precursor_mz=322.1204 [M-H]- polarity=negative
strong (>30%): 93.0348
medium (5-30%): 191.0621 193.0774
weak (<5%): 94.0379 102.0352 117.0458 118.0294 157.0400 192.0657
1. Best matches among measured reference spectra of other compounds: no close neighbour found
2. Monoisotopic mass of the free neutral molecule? 323.1270
3. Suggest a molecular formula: C18H17N3O3
4. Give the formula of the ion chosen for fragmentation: C18H16N3O3-
5. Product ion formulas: 118.0294 C7H4NO-, 117.0458 C7H5N2-, 93.0348 C6H5O-
6. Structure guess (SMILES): CCc1nnc(-c2cccc(NC(=O)COc3ccccc3)c2)o1
7. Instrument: Bruker timsTOF Pro 2
8. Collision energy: 60 eV
9. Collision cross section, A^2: 185.3
